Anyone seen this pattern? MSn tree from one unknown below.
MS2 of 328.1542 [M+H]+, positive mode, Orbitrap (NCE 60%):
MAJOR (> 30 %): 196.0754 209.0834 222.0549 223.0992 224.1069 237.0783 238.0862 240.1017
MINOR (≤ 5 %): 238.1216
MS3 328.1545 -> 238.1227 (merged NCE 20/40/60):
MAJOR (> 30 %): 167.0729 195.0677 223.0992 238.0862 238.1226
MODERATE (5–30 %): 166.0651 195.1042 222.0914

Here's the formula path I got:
C19H22NO4+ -(C3H6O3)-> C16H16NO+
{"formula": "C19H21NO4", "smiles": "CCOC(=O)c1c(C)n(CCO)c2c1cc(OC)c1ccccc12"}
